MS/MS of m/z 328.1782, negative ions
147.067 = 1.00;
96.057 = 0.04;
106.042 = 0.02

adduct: [M-H]-
candidate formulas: C9H25ClFN9O (0.0 ppm), C17H23N5O2 (+0.9 ppm), C14H24FN5O3 (-2.6 ppm), C15H22F3N5 (+8.3 ppm); 26 CHNOPSFCl formulas within 10 ppm
formula: C17H23N5O2
name: 1-{2-methylpyrazolo[1,5-a]pyrimidin-7-yl}-3-[1-(oxan-2-yl)cyclobutyl]urea
smiles: Cc1cc2nccc(NC(=O)NC3(C4CCCCO4)CCC3)n2n1
instrument: Bruker timsTOF Pro 2
collision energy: 40 eV
ccs: 182.9
